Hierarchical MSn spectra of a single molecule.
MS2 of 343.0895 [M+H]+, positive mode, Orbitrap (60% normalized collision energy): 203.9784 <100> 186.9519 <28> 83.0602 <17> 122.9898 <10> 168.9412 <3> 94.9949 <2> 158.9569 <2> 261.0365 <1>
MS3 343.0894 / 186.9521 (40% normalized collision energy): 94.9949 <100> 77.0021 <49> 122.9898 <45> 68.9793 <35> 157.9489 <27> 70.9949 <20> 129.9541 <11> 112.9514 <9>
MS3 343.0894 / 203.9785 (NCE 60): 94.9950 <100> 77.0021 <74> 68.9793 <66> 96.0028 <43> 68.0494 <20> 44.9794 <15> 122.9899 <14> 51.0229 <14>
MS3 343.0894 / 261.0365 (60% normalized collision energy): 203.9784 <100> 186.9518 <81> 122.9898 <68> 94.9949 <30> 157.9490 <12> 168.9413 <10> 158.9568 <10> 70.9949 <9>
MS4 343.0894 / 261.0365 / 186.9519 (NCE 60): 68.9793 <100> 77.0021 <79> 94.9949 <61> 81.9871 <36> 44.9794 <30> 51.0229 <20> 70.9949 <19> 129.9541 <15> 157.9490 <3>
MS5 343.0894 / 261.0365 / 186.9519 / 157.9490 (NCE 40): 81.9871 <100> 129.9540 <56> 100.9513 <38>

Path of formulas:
C13H19N4O3S2+, minus C7H16N4 gives C6H3O3S2+
C13H19N4O3S2+, minus C7H13N3 gives C6H6NO3S2+
C13H19N4O3S2+, minus C4H6N2 gives C9H13N2O3S2+, minus C3H10N2 gives C6H3O3S2+, minus CHO gives C5H2O2S2+
Give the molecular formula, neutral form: C13H18N4O3S2
2D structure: Cc1cc(S(N)(=O)=O)sc1C(=O)NCCCn1ccnc1C
